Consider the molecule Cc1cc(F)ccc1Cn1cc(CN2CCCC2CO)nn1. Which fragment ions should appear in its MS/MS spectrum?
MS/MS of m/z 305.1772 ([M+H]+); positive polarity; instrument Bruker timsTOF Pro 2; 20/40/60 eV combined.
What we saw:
m/z (Th), height [%]
305.178, 56
277.172, 10
176.088, 13
175.080, 5
161.064, 5
138.092, 3
136.056, 4
123.092, 7
123.061, 100
114.092, 18
112.077, 3
109.045, 6
103.055, 15
102.092, 3
97.045, 3
84.082, 3
83.061, 4
77.040, 11
